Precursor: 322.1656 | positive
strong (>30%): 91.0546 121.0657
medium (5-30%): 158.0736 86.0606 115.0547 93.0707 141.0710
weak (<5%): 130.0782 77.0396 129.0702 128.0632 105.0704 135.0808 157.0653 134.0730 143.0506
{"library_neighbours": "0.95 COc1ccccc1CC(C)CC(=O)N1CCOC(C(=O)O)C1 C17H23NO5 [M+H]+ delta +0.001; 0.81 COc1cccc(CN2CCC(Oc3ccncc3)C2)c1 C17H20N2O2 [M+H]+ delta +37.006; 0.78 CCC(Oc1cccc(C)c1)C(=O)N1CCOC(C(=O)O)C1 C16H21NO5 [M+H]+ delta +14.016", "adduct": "[M+H]+", "formula": "C17H23NO5", "smiles": "c1(CC(C)CC(=O)N2CCOCC2C(=O)O)ccccc1OC", "instrument": "Bruker timsTOF Pro 2", "collision_energy": "60 eV", "ccs": "173.3"}
